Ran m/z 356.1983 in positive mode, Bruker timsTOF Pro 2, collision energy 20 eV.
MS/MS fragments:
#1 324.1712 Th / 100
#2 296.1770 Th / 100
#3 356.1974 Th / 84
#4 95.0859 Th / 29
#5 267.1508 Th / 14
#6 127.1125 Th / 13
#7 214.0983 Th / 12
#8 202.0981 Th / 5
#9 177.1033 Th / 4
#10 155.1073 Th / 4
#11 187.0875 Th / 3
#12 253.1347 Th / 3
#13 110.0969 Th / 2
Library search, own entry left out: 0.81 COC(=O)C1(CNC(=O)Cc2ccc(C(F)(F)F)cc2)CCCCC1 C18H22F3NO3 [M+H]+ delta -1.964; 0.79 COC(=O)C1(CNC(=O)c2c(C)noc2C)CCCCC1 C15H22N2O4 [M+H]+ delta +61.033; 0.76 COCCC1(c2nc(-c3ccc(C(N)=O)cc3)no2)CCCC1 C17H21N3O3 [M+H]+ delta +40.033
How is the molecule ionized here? [M+H]+
What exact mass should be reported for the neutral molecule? 355.1896
From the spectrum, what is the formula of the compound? C20H25N3O3
Key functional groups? lactam; methoxy; benzene ring
Structure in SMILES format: COCCC1(c2nc(-c3cccc(N4CCCC4=O)c3)no2)CCCC1
